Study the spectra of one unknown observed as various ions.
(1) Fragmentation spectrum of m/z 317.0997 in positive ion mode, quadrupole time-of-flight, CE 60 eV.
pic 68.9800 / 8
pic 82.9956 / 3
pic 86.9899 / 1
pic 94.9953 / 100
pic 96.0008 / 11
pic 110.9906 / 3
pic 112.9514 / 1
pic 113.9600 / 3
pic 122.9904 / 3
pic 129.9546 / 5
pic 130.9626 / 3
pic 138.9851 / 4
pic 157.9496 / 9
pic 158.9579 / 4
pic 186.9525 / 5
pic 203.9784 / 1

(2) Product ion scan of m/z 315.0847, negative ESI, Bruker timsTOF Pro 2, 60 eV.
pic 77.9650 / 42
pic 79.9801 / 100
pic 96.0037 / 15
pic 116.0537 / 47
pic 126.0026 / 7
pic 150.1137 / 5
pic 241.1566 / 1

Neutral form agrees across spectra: 316.0924 from 317.0997 as [M+H]+, 316.0920 from 315.0847 as [M-H]-.
{"formula": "C13H20N2O3S2", "fragments": "from the [M-H]- precursor, 96.0037 C5H4S-; 79.9801 H2NO2S-; 77.9650 NO2S-", "smiles": "Cc1sc(C(=O)N(CC(C)C)C2CC2)cc1S(N)(=O)=O", "name": "N-cyclopropyl-5-methyl-N-(2-methylpropyl)-4-sulfamoylthiophene-2-carboxamide"}
